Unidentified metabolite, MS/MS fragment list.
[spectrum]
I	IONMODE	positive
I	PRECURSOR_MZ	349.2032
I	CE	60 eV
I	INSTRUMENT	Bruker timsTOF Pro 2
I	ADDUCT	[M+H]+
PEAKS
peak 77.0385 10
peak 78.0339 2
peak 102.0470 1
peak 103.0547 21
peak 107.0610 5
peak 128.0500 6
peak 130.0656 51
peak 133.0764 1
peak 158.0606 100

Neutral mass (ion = [M+H]+): 349.2032 - 1.0073 = 348.1959 Da.
32 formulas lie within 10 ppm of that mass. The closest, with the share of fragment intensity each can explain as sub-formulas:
C18H25FN4O2 -0.7 ppm, 100%
C19H29N2O2P -2.1 ppm, 100%
C21H24N4O +2.6 ppm, 100%
C20H29ClN2O -2.6 ppm, 100%
Coverage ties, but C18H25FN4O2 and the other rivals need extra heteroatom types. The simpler C21H24N4O is right (+2.6 ppm; RDBE 12).
Fragments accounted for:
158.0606 C10H8NO+, loss of C11H17N3
130.0656 C9H8N+, loss of C12H17N3O; indolylmethyl (quinolinium)
128.0500 C9H6N+, loss of C12H19N3O
107.0610 C6H7N2+, loss of C15H18N2O
77.0385 C6H5+, loss of C15H20N4O; phenyl
Hence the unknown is CN(C(=O)c1cn(C)c2ccccc12)C1CCN(c2ccccn2)CC1, corresponding to C21H24N4O.
